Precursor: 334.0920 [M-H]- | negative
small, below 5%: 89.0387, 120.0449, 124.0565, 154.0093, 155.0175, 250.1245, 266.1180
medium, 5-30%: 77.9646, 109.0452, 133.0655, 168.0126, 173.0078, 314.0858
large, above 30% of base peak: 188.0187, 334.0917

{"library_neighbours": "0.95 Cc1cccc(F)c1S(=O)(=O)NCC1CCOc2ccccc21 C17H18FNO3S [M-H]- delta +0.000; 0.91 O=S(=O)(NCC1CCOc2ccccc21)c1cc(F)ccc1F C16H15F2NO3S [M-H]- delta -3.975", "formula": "C17H18FNO3S", "groups": "sulfonamide; benzene ring; aryl fluoride", "smiles": "Cc1ccc(S(=O)(=O)NCC2CCOc3ccccc32)c(F)c1", "name": "N-[(3,4-dihydro-2H-1-benzopyran-4-yl)methyl]-2-fluoro-4-methylbenzene-1-sulfonamide", "instrument": "Bruker timsTOF Pro 2", "collision_energy": "20/40/60 eV combined", "ccs": "179.0"}
